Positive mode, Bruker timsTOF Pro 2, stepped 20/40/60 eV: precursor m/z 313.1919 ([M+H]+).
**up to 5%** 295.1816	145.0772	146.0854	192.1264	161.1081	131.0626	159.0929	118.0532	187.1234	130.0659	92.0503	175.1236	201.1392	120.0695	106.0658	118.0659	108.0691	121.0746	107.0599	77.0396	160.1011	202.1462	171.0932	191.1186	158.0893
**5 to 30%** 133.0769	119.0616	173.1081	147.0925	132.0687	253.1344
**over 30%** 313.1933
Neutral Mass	312.1838
Precursor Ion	C19H25N2O2+
Fragments	173.1081 C11H13N2+, 147.0925 C9H11N2+, 133.0769 C8H9N2+, 132.0687 C8H8N2+, 119.0616 C7H7N2+
Formula	C19H24N2O2
Rdbe	9
Groups	alcohol; aniline nitrogen; benzene ring; piperidine
Smiles	N(CCOc1ccccc1)c1ccccc1N1CCC(O)CC1
